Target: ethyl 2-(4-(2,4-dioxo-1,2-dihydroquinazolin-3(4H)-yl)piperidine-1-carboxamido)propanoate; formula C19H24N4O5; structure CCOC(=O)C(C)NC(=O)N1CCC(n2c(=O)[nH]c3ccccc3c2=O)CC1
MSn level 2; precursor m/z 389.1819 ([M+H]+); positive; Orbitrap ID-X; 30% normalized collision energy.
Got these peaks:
110.0600 31
163.0502 155
201.0658 47
229.0972 65
230.0925 25
246.1235 128
272.1028 999
290.1136 59
